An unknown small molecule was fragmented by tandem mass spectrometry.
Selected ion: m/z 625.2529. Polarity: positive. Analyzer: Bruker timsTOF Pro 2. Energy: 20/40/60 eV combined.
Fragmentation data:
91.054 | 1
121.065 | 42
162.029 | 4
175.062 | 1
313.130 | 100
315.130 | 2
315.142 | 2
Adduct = [2M+H]+
Formula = C16H16N4O3
Smiles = COc1cccc(CN(C)C(=O)c2cnc3[nH]c(=O)[nH]c3c2)c1
